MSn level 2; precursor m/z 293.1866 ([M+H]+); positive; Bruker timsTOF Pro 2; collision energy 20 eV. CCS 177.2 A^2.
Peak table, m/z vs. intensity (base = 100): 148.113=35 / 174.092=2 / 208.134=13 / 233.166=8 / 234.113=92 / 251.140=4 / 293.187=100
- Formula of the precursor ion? C16H25N2O3+
- Main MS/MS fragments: 234.113 C13H16NO3+, 208.134 C12H18NO2+, 148.113 C10H14N+
- Which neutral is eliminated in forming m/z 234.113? C3H9N
- Assigned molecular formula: C16H24N2O3
- Functional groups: ester; amide; methoxy; aniline nitrogen; benzene ring
- Candidate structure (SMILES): CCC(Nc1ccc(C(=O)NC(C)C)c(C)c1)C(=O)OC
- Which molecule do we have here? methyl 2-({3-methyl-4-[(propan-2-yl)carbamoyl]phenyl}amino)butanoate
